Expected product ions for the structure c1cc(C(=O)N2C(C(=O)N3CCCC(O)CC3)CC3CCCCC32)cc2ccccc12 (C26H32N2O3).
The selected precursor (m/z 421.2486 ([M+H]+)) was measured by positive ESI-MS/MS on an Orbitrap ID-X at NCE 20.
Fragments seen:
peak 155.049 17 "C11H7O+"
peak 278.154 100 "C19H20NO+"
peak 306.149 70 "C20H20NO2+"
